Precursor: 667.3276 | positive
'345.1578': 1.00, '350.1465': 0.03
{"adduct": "[2M+Na]+", "formula": "C20H22N2O2", "fragments": "345.1578 C20H22N2NaO2+", "instrument": "Bruker timsTOF Pro 2", "collision_energy": "20 eV", "ccs": "255.5"}
